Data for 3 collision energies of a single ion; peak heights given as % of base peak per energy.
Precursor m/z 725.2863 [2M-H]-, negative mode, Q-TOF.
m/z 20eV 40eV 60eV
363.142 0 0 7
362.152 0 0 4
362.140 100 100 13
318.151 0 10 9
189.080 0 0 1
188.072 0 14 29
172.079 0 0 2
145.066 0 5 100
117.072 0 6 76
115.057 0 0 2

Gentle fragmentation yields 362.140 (C22H20NO4-) as the main ion, while stronger fragmentation makes 145.066 (C10H9O-) the main ion.
Write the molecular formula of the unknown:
C22H21NO4
Translate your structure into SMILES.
c1(C)cc2cc(C(=O)N3CC(C(=O)O)C(c4ccccc4)C3)oc2cc1C
